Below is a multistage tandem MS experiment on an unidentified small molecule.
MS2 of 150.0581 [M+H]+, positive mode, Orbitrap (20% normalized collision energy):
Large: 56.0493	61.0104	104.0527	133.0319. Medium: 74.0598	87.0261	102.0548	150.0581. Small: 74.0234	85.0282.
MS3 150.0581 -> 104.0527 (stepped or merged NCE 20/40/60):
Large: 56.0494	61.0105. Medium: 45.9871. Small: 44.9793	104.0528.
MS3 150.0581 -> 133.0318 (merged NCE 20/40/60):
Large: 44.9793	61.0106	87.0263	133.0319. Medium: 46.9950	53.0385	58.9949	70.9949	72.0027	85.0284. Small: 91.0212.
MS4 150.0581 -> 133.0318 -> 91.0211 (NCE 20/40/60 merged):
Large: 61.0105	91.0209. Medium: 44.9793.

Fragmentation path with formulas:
C5H12NO2S+ -(CH2O2)-> C4H10NS+
C5H12NO2S+ -(H3N)-> C5H9O2S+ -(C2H2O)-> C3H7OS+
- So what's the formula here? C5H11NO2S
- Structural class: Amino acids, peptides, and analogues
- So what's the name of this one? methionine
- Give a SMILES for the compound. CSCCC(N)C(=O)O
